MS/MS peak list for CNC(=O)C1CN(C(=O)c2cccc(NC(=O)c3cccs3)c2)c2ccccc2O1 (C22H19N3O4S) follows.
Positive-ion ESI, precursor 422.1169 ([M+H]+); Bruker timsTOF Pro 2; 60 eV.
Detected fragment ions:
strong (>30%): 110.990 [C5H3OS+]
medium (5-30%): 169.053 170.060 174.038 [C10H8NS+] 184.022 [C11H6NS+] 201.025 [C11H7NOS+] 202.032 [C11H8NOS+] 230.027 [C12H8NO2S+]
weak (<5%): 94.029 112.986 130.065 [C9H8N+] 147.027
